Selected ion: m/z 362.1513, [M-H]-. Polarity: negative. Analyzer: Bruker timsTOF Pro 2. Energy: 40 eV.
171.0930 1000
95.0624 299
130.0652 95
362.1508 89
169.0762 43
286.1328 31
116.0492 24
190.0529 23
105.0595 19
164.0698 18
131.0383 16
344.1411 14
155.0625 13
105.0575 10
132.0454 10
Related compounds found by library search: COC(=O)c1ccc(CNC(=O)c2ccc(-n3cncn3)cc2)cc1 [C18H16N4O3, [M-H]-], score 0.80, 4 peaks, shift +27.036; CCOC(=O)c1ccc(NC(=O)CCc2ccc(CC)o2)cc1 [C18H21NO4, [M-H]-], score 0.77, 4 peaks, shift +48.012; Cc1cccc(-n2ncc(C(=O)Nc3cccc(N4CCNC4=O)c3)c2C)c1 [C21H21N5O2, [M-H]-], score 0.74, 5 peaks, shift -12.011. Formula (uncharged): C21H21N3O3. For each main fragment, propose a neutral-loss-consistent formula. 286.1328 C19H16N3-; 171.0930 C11H11N2-; 169.0762 C11H9N2-; 95.0624 C5H7N2-. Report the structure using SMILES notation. COC(=O)c1cccc(NC(=O)c2c(C)nn(-c3ccccc3)c2C)c1C. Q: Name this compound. methyl 3-(3,5-dimethyl-1-phenyl-1H-pyrazole-4-amido)-2-methylbenzoate.
